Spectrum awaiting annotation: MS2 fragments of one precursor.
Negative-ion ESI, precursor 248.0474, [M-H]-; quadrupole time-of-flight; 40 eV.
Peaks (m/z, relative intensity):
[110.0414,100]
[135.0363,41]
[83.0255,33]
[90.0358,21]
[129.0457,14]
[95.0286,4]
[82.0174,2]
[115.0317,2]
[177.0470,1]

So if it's [M-H]-, the molecule itself is 248.0474 + 1.0073 = 249.0547 Da.
Mass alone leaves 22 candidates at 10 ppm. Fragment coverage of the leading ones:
C11H8FN3O3 -1.2 ppm, 100%
C8H9F2N3O4 -5.8 ppm, 94%
C11H11ClF3N +5.9 ppm, 84%
C9H13FNO4P -7.8 ppm, 100%
C9H7F4N3O +8.6 ppm, 100%
Fragments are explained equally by C11H8FN3O3 and C9H7F4N3O; identified formula C11H8FN3O3 (-1.2 ppm, RDBE 9).
Breaking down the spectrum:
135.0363 C7H4FN2-, loss of C4H3NO3
110.0414 C6H5FN-, loss of C5H2N2O3
95.0286 C6H4F-, loss of C5H3N3O3
83.0255 C3H3N2O-, loss of C8H4FNO2
The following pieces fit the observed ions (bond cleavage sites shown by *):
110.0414 *Nc1cccc(F)c1
95.0286 *c1cccc(F)c1
83.0255 *Nc1ccon1
Identified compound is N'-(3-fluorophenyl)-N-(1,2-oxazol-3-yl)ethanediamide; C11H8FN3O3; O=C(Nc1cccc(F)c1)C(=O)Nc1ccon1
